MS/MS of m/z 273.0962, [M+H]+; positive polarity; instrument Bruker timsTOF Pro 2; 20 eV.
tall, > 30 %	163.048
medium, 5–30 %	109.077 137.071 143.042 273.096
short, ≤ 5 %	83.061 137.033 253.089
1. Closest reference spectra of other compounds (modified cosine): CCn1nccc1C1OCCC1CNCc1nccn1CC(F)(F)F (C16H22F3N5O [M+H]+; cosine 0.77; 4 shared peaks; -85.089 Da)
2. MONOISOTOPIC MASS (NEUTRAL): 272.0885
3. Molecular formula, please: C11H11F3N4O
4. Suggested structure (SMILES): CC(c1nc(C2CC2)no1)n1ccc(C(F)(F)F)n1
5. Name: 3-cyclopropyl-5-{1-[3-(trifluoromethyl)-1H-pyrazol-1-yl]ethyl}-1,2,4-oxadiazole
